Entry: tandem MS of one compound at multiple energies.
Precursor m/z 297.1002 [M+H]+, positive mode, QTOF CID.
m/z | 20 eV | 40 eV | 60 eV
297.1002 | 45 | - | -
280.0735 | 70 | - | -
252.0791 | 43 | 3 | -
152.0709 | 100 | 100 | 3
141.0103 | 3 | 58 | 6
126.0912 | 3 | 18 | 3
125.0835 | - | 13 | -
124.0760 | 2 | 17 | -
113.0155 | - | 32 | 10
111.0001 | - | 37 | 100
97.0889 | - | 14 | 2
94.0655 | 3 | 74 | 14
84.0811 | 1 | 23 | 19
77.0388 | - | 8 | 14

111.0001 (C6H4Cl+) becomes the base peak at high energy, while 152.0709 (C8H10NO2+) holds that role at low energy.
1. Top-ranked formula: C14H17ClN2O3
2. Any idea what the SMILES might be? NC(=O)C1CCCN(C(=O)COc2ccc(Cl)cc2)C1
